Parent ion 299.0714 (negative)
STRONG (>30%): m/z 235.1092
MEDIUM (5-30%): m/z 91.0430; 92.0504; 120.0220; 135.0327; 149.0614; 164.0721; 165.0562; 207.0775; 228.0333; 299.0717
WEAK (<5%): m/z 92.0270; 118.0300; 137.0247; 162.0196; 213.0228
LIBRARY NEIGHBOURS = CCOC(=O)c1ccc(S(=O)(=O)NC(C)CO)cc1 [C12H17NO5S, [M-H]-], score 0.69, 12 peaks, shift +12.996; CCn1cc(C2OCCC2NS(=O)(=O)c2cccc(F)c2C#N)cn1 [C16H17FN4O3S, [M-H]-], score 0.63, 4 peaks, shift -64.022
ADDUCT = [M-H]-
FORMULA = C12H16N2O5S
SMILES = CCOC(=O)c1ccc(S(=O)(=O)NC(C)C(N)=O)cc1
INSTRUMENT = Bruker timsTOF Pro 2
COLLISION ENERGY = 20/40/60 eV combined
CCS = 170.9
